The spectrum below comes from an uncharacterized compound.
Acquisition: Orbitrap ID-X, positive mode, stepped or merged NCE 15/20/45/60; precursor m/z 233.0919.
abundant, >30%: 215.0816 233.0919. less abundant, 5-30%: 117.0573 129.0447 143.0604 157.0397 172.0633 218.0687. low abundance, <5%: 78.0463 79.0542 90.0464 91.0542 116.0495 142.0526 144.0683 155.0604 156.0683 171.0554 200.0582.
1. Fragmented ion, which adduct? [M+H]+
2. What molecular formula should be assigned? C12H12N2O3
3. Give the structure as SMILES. COc1ccc(C)cc1-n1ccc(C(=O)O)n1
